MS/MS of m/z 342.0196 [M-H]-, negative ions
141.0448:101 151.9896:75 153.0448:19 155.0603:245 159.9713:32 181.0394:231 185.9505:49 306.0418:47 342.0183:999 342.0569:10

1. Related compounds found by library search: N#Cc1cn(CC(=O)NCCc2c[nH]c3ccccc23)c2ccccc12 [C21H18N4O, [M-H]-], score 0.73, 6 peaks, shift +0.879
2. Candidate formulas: C12H10FN3O6S (-1.6 ppm), C8H6F5N7OS (-1.7 ppm), C17H11Cl2N3O (-3.0 ppm), C11H8F2N5O4P (-3.8 ppm), C10H16Cl2N3O4P (+3.9 ppm); 58 CHNOPSFCl formulas within 5 ppm
3. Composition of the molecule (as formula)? C17H11Cl2N3O
4. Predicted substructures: amide, nitrile, benzene ring, indole, aryl chloride
5. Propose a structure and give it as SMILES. N#Cc1cn(CC(=O)Nc2cccc(Cl)c2Cl)c2ccccc12
6. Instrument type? Orbitrap ID-X
7. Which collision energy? NCE 20%
